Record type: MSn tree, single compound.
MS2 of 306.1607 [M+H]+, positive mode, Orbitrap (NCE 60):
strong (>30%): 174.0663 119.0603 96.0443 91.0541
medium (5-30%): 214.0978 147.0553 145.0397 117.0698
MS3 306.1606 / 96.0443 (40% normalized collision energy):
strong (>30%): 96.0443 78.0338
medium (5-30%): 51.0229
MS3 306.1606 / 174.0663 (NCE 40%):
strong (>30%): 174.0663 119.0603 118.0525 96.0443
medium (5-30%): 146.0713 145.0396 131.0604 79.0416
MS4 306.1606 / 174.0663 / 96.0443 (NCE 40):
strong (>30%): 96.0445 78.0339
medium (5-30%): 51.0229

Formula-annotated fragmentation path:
C19H20N3O+, minus C14H14N2 gives C5H6NO+
C19H20N3O+, minus C10H12 gives C9H8N3O+, minus C4H2N2 gives C5H6NO+
Q: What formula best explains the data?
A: C19H19N3O
Q: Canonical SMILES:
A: c1cccc2ncc(C(=O)N3CCC(Cc4ccccc4)C3)n12
